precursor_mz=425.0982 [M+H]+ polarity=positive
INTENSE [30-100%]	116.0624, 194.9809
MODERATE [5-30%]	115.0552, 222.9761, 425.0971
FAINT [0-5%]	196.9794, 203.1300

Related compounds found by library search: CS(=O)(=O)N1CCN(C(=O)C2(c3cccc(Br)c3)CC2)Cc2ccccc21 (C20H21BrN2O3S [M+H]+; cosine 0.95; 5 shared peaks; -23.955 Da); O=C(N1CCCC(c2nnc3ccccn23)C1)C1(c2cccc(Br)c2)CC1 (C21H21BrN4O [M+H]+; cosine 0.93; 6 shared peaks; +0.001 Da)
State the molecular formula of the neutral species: C21H21BrN4O
Exercise: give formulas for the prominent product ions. 194.9809 C9H8Br+, 116.0624 C9H8+, 115.0552 C9H7+
Structure, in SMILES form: O=C(N1CCCC(c2nnc3ccccn23)C1)C1(c2ccccc2Br)CC1
MS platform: Bruker timsTOF Pro 2
Collision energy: 40 eV
Collision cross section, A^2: 186.5
